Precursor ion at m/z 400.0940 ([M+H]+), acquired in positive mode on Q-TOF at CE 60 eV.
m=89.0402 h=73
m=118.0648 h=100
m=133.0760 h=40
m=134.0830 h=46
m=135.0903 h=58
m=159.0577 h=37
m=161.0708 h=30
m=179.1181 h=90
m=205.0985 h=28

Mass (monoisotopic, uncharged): 399.0864
Molecular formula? C17H16F3N3O3S
Main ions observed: 161.0708 C9H9N2O+, 135.0903 C8H11N2+, 133.0760 C8H9N2+
Structural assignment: C1(CC(=O)N(C)Cc2cc(C)on2)Sc2ccc(C(F)(F)F)cc2NC1=O
